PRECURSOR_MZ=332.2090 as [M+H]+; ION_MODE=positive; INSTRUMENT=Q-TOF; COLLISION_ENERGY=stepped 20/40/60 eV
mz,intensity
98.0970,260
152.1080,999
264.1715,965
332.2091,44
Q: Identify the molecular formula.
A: C17H25N5O2
Q: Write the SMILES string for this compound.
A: CCCc1noc(CCC(=O)N2CCCCC2Cn2cccn2)n1
